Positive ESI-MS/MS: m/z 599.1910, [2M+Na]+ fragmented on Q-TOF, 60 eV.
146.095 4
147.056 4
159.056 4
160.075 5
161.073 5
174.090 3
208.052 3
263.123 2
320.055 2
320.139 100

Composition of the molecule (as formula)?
C14H13FN4O2
Groups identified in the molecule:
amide; nitrile; benzene ring; aryl fluoride
Predicted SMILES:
CCC(CC#N)NC(=O)c1noc(-c2ccc(F)cc2)n1
Name:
N-(1-cyanobutan-2-yl)-5-(4-fluorophenyl)-1,2,4-oxadiazole-3-carboxamide
